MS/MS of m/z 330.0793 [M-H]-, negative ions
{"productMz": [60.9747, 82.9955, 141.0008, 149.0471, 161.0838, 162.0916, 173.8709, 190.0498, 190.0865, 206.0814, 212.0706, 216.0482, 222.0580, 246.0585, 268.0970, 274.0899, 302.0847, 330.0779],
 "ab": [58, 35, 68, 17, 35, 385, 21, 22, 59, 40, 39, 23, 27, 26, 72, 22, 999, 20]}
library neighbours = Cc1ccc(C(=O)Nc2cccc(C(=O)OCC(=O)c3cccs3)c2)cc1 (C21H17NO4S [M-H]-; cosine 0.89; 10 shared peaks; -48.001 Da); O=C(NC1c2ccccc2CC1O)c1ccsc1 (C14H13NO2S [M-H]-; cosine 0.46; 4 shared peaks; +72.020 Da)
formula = C17H17NO4S
fragments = 302.0847 C16H16NO3S-, 206.0814 C11H12NO3-, 190.0865 C11H12NO2-, 162.0916 C10H12NO-, 161.0838 C10H11NO-, 141.0008 C6H5O2S-, 82.9955 C4H3S-
neutral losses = CO (carbon monoxide) to 302.0847
rdbe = 10
smiles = CCC(=O)Nc1cc(C(=O)OCC(=O)c2cccs2)ccc1C
instrument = Orbitrap ID-X
collision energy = 30% (normalized)
